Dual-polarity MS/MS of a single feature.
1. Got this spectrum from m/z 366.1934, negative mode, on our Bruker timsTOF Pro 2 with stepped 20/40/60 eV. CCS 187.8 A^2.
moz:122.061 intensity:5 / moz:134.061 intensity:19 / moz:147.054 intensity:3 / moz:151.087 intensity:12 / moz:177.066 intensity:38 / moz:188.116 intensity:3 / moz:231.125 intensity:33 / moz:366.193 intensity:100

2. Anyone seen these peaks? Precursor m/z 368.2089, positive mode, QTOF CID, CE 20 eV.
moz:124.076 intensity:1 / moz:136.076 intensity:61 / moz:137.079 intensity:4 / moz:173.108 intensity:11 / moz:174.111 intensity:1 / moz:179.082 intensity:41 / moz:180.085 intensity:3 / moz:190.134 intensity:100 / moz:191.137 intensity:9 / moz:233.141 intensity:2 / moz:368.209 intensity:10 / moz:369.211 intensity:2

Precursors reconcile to 367.2007 from 366.1934 as [M-H]-; 367.2016 from 368.2089 as [M+H]+.
1. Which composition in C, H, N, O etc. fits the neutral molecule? C20H25N5O2
2. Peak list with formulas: from the [M-H]- precursor, 231.125 C12H15N4O-; 177.066 C9H9N2O2-; 151.087 C8H11N2O-; 134.061 C8H8NO-; 122.061 C7H8NO-
3. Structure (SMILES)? Cc1cc(C)c(CNC(=O)N2C3C=C(c4ccnn4C)CC2CC3)c(=O)[nH]1
